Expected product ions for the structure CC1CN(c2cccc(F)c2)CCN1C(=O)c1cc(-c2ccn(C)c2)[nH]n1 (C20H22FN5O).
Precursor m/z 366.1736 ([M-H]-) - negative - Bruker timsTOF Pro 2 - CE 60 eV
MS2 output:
mz,intensity
80.050,5
90.034,6
95.028,3
105.046,5
110.041,40
114.034,26
118.066,9
131.049,89
133.039,2
134.040,72
134.047,12
146.072,100
